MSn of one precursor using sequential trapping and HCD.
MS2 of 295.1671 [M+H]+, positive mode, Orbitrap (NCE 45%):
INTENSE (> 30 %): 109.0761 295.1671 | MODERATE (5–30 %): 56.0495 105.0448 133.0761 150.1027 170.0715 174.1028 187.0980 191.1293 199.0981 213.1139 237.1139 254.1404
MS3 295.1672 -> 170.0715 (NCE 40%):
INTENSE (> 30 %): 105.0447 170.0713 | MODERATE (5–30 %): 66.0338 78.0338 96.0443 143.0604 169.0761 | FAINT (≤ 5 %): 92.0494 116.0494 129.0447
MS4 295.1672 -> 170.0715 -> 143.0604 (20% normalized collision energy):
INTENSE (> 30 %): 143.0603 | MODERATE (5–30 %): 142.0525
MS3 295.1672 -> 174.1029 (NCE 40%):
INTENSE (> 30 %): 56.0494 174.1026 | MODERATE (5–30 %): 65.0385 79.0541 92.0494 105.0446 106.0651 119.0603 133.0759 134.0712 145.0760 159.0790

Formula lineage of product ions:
C16H19N6+ -(C6H11N3)-> C10H8N3+ -(CHN)-> C9H7N2+
FORMULA	C16H18N6
SMILES	Cc1cc(Nc2c(C)nn(C)c2C)nc(-c2cccnc2)n1
